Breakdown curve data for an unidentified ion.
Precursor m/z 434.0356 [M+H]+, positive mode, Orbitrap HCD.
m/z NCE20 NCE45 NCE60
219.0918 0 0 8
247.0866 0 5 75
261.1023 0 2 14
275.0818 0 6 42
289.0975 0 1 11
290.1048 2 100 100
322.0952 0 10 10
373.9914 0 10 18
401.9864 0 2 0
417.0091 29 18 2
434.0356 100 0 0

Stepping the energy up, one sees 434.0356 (C18H17IN3O2+) lose its lead to 290.1048 (C18H14N2O2+).
1. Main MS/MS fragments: 417.0091 C18H14IN2O2+; 373.9914 C16H11IN2O+; 290.1048 C18H14N2O2+; 289.0975 C18H13N2O2+; 275.0818 C17H11N2O2+; 261.1023 C17H13N2O+
2. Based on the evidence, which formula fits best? C18H16IN3O2
3. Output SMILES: c1(I)cc(C)c2ncc(C(N)=O)c(Nc3cccc(OC)c3)c2c1
